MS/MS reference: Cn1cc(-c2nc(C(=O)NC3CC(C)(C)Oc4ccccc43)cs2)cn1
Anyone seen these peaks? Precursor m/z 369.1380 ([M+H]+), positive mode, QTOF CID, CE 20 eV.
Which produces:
133.0999 2 C10H13+
161.0972 61 C11H13O+
192.0245 7 C8H6N3OS+
209.0486 15 C8H9N4OS+
314.0922 4
369.1405 100 C19H21N4O2S+
CCS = 276.2
